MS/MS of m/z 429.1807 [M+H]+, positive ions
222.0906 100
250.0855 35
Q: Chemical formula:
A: C26H24N2O4
Q: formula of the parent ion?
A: C26H25N2O4+
Q: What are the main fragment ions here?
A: 250.0855 C16H12NO2+; 222.0906 C15H12NO+
Q: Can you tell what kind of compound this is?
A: Organic acids and derivatives / Carboxylic acids and derivatives
Q: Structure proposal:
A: COC(=O)C(Cc1ccccc1)NC(=O)C(c1ccccc1)N1Cc2ccccc2C1=O
Q: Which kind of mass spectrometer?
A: Orbitrap ID-X
Q: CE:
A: 20% (normalized)
